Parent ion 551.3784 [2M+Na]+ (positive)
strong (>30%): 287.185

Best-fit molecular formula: C14H24N4O
Write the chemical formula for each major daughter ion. 287.185 C14H24N4NaO+
Calc. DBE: 5
Instrument: Bruker timsTOF Pro 2
Collision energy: stepped 20/40/60 eV
CCS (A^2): 248.8
